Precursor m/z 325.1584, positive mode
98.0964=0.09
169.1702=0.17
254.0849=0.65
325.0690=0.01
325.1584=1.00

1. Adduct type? [M+H]+
2. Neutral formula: C16H24N2O3S
3. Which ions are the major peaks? 254.0849 C12H16NO3S+, 169.1702 C10H21N2+, 98.0964 C6H12N+
4. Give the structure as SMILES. C1CC(CN2CCCC2)CCN1S(=O)(=O)c1ccccc1O
5. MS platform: Orbitrap ID-X
6. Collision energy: 20% (normalized)
